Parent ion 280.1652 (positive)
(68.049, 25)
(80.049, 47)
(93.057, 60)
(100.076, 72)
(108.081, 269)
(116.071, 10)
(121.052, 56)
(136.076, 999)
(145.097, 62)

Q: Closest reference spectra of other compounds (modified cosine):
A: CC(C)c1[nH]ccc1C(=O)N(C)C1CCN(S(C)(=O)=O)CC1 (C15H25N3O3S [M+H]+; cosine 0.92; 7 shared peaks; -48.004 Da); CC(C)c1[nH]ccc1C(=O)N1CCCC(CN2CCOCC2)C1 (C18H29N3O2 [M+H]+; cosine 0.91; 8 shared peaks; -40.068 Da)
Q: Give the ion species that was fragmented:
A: [M+H]+
Q: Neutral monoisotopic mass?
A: 279.1583
Q: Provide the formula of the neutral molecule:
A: C14H21N3O3
Q: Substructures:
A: amide, alcohol, piperidine
Q: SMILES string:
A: CC(C)c1[nH]ccc1C(=O)N1CCCC(O)(C(N)=O)C1
Q: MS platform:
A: Bruker timsTOF Pro 2
Q: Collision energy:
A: 40 eV
Q: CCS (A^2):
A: 162.7
